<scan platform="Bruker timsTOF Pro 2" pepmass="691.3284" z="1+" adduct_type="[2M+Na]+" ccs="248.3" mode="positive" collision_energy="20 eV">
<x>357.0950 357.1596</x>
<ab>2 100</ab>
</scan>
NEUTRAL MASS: 334.1693
FORMULA: C18H23FN2O3
